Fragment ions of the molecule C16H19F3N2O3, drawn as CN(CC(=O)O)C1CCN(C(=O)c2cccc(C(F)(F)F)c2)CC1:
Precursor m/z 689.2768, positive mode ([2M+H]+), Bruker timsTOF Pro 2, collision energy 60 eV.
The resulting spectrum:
strong (>30%): 173.0212 [C8H4F3O+] 256.0966 [C15H14NO3+]
medium (5-30%): 102.0552 [C4H8NO2+] 105.0340 [C7H5O+] 174.0153
weak (<5%): 173.0787
CCS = 245.9
